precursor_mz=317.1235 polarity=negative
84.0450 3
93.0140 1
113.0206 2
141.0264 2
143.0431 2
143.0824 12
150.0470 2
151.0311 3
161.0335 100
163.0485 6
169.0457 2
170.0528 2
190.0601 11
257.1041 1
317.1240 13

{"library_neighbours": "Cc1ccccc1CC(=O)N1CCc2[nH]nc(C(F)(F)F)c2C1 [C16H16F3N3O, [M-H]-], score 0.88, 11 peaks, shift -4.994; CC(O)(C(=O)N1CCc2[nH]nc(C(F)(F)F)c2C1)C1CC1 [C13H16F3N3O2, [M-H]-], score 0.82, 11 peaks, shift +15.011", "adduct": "[M-H]-", "formula": "C13H17F3N4O2", "smiles": "NCC1CCC(C(=O)N2CCc3[nH]nc(C(F)(F)F)c3C2)O1", "name": "1-[(2R,5S)-5-[3-(trifluoromethyl)-1H,4H,5H,6H,7H-pyrazolo[4,3-c]pyridine-5-carbonyl]oxolan-2-yl]methanamine", "instrument": "Bruker timsTOF Pro 2", "collision_energy": "40 eV", "ccs": "168.8"}
